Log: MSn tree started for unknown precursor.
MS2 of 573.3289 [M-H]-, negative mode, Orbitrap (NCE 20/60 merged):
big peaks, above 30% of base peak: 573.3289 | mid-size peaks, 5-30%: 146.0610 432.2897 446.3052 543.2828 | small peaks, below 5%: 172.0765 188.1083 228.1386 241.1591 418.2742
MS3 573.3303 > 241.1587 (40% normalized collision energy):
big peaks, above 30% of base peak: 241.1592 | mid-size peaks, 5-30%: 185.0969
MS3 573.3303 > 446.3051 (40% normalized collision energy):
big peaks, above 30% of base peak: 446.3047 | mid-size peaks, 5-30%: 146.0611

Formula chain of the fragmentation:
C33H44F3N2O3- -(C16H23F3N2O2)-> C17H21O-
C33H44F3N2O3- -(C5H5NO3)-> C28H39F3N-
What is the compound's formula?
C33H45F3N2O3
Which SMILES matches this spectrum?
CC1(C)CCC2(C(=O)NCC(F)(F)F)CCC3(C)C(C(=O)CC4C5(C)C=C(C#N)C(=O)C(C)(C)C5CCC43C)C2C1
Annotated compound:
CDDO-dhTFEA
